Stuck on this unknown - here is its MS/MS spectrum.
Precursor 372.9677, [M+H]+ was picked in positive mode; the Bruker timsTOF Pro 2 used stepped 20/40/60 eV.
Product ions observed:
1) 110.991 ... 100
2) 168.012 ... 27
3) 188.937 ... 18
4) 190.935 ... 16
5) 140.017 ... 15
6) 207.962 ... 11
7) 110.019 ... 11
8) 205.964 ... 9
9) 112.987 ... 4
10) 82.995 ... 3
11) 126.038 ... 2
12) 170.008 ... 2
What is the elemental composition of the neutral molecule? C13H13BrN2O2S2
Output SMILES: O=C(CNC(=O)c1cccs1)NCCc1ccc(Br)s1
